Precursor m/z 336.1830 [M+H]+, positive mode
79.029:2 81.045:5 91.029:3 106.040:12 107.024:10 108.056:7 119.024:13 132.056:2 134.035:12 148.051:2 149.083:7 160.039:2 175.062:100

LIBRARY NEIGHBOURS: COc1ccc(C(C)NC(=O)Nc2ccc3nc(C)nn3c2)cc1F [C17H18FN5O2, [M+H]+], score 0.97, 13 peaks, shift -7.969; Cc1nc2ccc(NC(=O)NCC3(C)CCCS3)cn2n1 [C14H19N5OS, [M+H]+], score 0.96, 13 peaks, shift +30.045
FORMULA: C19H21N5O
SMILES: Cc1nc2ccc(NC(=O)NCC3(C)Cc4ccccc4C3)cn2n1
INSTRUMENT: Bruker timsTOF Pro 2
COLLISION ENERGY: 60 eV
CCS: 183.8
